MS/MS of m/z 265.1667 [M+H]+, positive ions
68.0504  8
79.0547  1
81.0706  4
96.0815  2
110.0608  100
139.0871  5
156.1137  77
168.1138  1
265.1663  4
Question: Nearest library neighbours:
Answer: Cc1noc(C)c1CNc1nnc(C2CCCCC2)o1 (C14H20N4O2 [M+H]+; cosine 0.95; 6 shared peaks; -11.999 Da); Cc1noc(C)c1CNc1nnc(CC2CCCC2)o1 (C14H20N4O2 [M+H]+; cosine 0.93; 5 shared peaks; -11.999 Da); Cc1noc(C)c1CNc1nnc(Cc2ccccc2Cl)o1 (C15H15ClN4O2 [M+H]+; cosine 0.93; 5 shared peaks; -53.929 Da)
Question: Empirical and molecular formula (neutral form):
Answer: C13H20N4O2
Question: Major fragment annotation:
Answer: 156.1137 C7H14N3O+, 139.0871 C7H11N2O+, 110.0608 C6H8NO+, 68.0504 C4H6N+
Question: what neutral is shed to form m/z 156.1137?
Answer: C6H7NO
Question: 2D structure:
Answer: Cc1noc(C)c1CNc1nnc(CCC(C)C)o1
Question: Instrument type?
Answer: Bruker timsTOF Pro 2
Question: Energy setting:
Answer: stepped 20/40/60 eV
Question: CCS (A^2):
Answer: 167.4
